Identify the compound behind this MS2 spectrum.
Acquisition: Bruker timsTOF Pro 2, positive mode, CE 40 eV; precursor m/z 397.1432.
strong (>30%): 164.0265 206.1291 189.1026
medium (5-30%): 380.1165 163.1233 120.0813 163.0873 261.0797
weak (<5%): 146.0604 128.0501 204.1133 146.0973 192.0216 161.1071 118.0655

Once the [M+H]+ adduct is accounted for, M = 397.1432 - 1.0073 = 396.1359 Da.
Of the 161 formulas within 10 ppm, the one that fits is C21H21ClN4O2 (+1.6 ppm, RDBE 13).
Formulas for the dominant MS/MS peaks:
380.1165 C21H19ClN3O2+, loss of ammonia (H3N)
261.0797 C14H14ClN2O+, loss of C7H8N2O
206.1291 C11H16N3O+, loss of C10H6ClNO
189.1026 C11H13N2O+, loss of C10H9ClN2O
164.0265 C9H7ClN+, loss of C12H15N3O2
163.1233 C10H15N2+, loss of C11H7ClN2O2
163.0873 C9H11N2O+, loss of C12H11ClN2O
146.0604 C9H8NO+, loss of C12H14ClN3O
120.0813 C8H10N+, loss of C13H12ClN3O2
Likely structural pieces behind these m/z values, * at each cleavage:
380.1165 *C(=O)c1ccc(N2CCN(C(=O)Cc3c[nH]c4ccc(Cl)cc34)CC2)cc1
261.0797 *CCN(CC*)C(=O)Cc1c[nH]c2ccc(Cl)cc12
206.1291 *N1CCN(c2ccc(C(N)=O)cc2)CC1
164.0265 *Cc1c[nH]c2ccc(Cl)cc12
Correct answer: NC(=O)c1ccc(N2CCN(C(=O)Cc3c[nH]c4ccc(Cl)cc34)CC2)cc1 with formula C21H21ClN4O2
